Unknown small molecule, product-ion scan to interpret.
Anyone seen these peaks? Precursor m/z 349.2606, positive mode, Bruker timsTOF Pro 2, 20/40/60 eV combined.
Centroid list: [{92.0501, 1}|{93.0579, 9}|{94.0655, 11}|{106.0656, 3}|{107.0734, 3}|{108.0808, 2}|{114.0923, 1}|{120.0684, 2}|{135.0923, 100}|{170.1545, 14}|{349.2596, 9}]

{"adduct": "[M+H]+", "formula": "C19H32N4O2", "smiles": "CC1CN(C(C(=O)NCc2ccc(N(C)C)nc2)C(C)C)CC(C)O1"}
